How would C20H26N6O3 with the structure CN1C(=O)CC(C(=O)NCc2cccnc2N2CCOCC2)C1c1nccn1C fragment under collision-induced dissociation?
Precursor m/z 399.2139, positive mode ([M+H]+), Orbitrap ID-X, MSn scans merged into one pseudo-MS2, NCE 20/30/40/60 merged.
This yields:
Tall (over 30%): 177.102
Medium (5 to 30%): 110.060 121.076 165.102 206.093 235.119 178.098 149.071 65.039 124.039 149.107 399.213
